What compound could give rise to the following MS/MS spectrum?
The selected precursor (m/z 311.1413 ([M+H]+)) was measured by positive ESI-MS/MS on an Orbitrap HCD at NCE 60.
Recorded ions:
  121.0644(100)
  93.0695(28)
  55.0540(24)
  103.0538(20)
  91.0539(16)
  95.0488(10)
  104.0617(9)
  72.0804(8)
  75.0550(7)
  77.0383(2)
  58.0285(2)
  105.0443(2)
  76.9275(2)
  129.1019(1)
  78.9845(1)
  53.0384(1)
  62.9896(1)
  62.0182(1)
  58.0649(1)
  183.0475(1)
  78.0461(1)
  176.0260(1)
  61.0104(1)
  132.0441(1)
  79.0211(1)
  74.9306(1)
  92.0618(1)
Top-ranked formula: C15H22N2O3S. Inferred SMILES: CC(c1ccc(S(C)(=O)=O)cc1)N(C)C(=O)NC1CCC1.
